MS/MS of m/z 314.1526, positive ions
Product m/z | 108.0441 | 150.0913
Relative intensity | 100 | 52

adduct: [M+H]+
candidate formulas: C9H24ClN7OS (+0.5 ppm), C14H23N3O3S (-2.2 ppm), C14H26ClF2NS (+3.4 ppm); 16 CHNOPSFCl formulas within 5 ppm
formula: C14H23N3O3S
fragments: 150.0913 C9H12NO+; 108.0441 C6H6NO+
smiles: CS(=O)(=O)NC1CCN(Cc2ccc(OCCC)nc2)C1
name: N-{1-[(6-PROPOXYPYRIDIN-3-YL)METHYL]PYRROLIDIN-3-YL}METHANESULFONAMIDE
instrument: Orbitrap ID-X
collision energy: 30% (normalized)
